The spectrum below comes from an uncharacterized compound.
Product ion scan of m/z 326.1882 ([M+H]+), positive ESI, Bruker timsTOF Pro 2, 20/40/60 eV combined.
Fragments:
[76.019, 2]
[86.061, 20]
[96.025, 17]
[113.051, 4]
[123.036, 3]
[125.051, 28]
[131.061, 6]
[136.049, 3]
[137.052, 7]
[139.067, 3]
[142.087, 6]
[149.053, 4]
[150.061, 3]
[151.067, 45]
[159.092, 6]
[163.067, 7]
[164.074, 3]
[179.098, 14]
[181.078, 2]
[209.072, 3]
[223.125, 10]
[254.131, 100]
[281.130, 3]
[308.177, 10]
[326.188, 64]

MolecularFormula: C16H24FN3O3. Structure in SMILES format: O(CC(=O)N(C)C)CC1CN(c2ncccc2F)CC(C)(C)O1.
